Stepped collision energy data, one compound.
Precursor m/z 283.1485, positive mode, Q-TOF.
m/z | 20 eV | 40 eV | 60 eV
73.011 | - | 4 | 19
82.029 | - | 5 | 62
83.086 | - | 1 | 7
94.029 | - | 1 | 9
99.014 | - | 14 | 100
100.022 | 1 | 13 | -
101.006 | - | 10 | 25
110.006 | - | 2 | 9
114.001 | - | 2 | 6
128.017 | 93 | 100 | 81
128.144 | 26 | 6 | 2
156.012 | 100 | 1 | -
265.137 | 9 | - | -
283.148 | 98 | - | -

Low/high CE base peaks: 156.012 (C6H6NO2S+) / 99.014 (C4H5NS+).
- Precursor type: [M+H]+
- Proposed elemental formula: C14H22N2O2S
- Give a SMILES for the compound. O=C(CSCc1ccon1)NCCC1CCCCC1
